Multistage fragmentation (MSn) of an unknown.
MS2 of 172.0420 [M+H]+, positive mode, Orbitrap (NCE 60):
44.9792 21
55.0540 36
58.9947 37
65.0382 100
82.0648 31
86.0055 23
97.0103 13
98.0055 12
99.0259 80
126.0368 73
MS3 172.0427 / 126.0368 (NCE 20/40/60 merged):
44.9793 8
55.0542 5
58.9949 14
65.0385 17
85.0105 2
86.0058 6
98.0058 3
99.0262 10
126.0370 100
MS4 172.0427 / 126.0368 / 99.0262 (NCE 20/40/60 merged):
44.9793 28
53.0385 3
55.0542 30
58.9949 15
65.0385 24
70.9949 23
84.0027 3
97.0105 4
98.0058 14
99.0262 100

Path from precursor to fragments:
C7H10NO2S+, minus CH2O2 gives C6H8NS+, minus CHN gives C5H7S+
Elemental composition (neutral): C7H9NO2S. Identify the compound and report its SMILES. s1cnc(C(=O)O)c1C(C)C.
